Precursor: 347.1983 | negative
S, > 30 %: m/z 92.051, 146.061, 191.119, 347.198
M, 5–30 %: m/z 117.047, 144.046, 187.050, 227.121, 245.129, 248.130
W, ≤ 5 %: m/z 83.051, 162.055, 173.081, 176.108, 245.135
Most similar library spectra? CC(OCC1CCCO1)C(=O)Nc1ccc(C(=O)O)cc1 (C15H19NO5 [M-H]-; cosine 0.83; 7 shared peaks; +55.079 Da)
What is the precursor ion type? [M-H]-
So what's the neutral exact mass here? 348.2049
Possible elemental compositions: C19H28N2O4 (+1.9 ppm), C22H27F3 (-2.6 ppm), C17H27F3N2O2 (+8.9 ppm); 31 CHNOPSFCl formulas within 10 ppm
Which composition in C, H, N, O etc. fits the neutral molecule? C19H28N2O4
Assign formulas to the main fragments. 191.119 C11H15N2O-, 146.061 C9H8NO-, 92.051 C6H6N-
Report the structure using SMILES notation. CCC(C)NC(=O)c1ccccc1NC(=O)C(C)OCC1CCCO1
Instrument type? Bruker timsTOF Pro 2
CE: 40 eV
CCS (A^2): 188.1
